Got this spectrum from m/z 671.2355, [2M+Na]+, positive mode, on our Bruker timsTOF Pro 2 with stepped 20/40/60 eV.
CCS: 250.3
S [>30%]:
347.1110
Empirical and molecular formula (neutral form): C17H16N4O3. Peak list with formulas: 347.1110 C17H16N4NaO3+.
